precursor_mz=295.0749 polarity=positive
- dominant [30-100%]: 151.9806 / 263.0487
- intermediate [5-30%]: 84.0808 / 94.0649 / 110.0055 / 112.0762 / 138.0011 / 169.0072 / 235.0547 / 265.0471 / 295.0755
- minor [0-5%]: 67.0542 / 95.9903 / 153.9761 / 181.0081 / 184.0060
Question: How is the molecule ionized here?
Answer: [M+H-CH3OH]+
Question: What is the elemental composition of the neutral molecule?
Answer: C14H18N2O5S
Question: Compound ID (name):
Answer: methyl 3-{[2-(methoxycarbonyl)thiophen-3-yl]carbamoyl}piperidine-1-carboxylate
Question: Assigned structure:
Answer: COC(=O)c1sccc1NC(=O)C1CCCN(C(=O)OC)C1
Question: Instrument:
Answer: Bruker timsTOF Pro 2
Question: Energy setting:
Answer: 20/40/60 eV combined
Question: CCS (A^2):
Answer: 157.6
